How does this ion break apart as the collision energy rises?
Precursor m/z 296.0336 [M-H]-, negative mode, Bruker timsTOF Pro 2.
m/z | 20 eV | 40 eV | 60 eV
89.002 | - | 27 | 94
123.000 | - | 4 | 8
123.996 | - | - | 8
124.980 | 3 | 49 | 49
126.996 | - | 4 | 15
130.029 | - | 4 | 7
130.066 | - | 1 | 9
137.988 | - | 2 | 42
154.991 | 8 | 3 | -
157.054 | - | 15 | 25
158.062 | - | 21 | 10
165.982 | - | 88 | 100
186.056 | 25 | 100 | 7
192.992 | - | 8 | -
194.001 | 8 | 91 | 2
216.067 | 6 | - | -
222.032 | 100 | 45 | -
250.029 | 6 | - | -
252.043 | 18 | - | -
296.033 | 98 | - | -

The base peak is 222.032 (C11H9ClNO2-) when the collision energy is low and 165.982 (C8H3ClO2-) when it is high.
Q: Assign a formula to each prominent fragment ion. 252.043 C12H11ClNO3-; 222.032 C11H9ClNO2-; 194.001 C9H5ClNO2-; 186.056 C11H8NO2-; 165.982 C8H3ClO2-; 158.062 C10H8NO-; 157.054 C10H7NO-; 137.988 C7H3ClO-
Determine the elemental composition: C13H12ClNO5
Can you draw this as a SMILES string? O=C(O)C1CCCN1C(=O)c1cc(Cl)c2c(c1)OCO2
Title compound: (2R)-1-(7-chloro-1,3-dioxaindane-5-carbonyl)pyrrolidine-2-carboxylic acid
